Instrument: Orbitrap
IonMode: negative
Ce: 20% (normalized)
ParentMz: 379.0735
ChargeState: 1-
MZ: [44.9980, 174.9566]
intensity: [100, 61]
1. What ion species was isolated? [M+Cl]-
2. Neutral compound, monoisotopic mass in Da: 344.1040
3. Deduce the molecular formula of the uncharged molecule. C17H17ClN4O2
4. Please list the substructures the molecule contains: urea; benzene ring; furan; pyrazole; aryl chloride
5. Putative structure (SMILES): O=C(NCCn1cc(-c2ccoc2)cn1)NCc1ccc(Cl)cc1
